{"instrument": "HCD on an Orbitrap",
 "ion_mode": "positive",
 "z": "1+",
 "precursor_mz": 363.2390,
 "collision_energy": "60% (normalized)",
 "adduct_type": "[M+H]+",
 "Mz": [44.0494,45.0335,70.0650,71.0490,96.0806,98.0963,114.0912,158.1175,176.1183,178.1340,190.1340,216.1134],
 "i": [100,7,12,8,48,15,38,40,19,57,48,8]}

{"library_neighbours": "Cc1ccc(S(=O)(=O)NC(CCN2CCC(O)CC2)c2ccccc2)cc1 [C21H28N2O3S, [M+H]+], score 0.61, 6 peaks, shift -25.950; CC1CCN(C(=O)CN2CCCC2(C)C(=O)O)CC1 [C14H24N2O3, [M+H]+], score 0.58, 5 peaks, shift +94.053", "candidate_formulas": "C19H30N4O3 (-0.2 ppm), C17H32F2N4S (+0.4 ppm), C14H30F4N4O2 (+3.4 ppm), C17H35N2O4P (-4.8 ppm); 12 CHNOPSFCl formulas within 5 ppm", "formula": "C19H30N4O3", "precursor_ion": "C19H31N4O3+", "fragments": "190.1340 C11H16N3+; 178.1340 C10H16N3+; 176.1183 C10H14N3+; 158.1175 C8H16NO2+; 114.0912 C6H12NO+; 98.0963 C6H12N+; 96.0806 C6H10N+; 44.0494 C2H6N+", "rdbe": "7", "smiles": "O=C(CN1CCC(OCCO)CC1)Nc1ccc(N2CCCCC2)nc1"}
